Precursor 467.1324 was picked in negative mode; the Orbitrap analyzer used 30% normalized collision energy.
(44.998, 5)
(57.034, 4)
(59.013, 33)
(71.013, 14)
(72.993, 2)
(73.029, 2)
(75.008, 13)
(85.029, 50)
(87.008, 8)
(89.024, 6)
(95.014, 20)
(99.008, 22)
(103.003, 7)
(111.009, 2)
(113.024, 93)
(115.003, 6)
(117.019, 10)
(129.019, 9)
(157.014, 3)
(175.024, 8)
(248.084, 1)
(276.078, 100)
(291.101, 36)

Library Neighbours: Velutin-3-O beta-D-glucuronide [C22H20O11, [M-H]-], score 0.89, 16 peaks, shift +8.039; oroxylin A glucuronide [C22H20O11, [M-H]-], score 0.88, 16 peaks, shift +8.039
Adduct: [M-H]-
Formula: C25H24O9
Precursor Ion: C25H23O9-
Fragments: 276.078 C18H12O3-, 113.024 C5H5O3-, 85.029 C4H5O2-
Class: Terphenyls
Smiles: COc1c(-c2ccccc2)cc(OC2OC(C(=O)O)C(O)C(O)C2O)c(-c2ccccc2)c1O
Name: Echoside B
Main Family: Streptomycetaceae
